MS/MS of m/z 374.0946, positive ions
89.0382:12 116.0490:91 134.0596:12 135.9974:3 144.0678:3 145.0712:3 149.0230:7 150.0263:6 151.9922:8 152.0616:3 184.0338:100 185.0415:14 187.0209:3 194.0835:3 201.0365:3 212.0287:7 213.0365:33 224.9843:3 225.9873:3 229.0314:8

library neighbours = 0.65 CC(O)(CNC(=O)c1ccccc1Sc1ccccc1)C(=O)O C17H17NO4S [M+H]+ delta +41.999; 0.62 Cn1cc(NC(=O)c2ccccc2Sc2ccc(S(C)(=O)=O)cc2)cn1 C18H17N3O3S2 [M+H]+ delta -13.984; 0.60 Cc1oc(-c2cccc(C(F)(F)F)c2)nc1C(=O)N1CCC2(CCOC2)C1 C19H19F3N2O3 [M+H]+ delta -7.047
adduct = [M+H]+
candidate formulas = C13H14ClF2N7O2 (+2.1 ppm), C21H15N3O2S (-3.1 ppm), C19H14F3N3S (+3.4 ppm), C17H11N9S (+4.1 ppm); 68 CHNOPSFCl formulas within 5 ppm
formula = C21H15N3O2S
precursor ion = C21H16N3O2S+
smiles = N#Cc1ccccc1CN1N=C(c2ccccc2)c2ccccc2S1(=O)=O
instrument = Orbitrap ID-X
collision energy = NCE 60
